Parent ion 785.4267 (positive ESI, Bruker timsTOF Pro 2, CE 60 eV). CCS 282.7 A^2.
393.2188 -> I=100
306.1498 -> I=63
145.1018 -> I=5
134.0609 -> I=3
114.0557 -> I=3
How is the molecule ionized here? [2M+H]+
Enter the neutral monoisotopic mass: 392.2100
What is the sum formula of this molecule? C24H28N2O3
Anyone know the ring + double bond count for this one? 12
Structure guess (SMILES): Cc1cc(C(=O)N2CCOCC2)ccc1NC(=O)C1(C)CCCc2ccccc21
